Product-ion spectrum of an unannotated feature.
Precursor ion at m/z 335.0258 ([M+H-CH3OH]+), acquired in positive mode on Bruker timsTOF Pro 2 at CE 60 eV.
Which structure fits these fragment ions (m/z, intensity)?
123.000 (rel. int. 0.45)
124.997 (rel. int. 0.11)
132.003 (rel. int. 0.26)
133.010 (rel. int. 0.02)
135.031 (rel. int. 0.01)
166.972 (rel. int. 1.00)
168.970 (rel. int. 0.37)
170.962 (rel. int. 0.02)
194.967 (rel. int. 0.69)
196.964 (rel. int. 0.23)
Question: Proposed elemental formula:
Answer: C16H15ClN2O4S
Question: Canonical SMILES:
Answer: COC(=O)CC1C(=O)NCCN1C(=O)c1sc2ccccc2c1Cl
